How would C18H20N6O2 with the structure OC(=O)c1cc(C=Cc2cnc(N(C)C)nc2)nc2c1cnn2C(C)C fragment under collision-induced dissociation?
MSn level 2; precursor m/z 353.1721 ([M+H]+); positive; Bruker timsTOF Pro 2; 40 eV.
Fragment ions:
MEDIUM, 5–30 %: 197.0833; 214.0620; 222.0788; 223.0841; 250.0981; 251.1049; 265.1202; 268.0853; 295.0951; 296.1028; 323.1256
TALL, > 30 %: 239.0578; 241.0728; 266.0696; 311.1257; 353.1728
CCS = 199.6
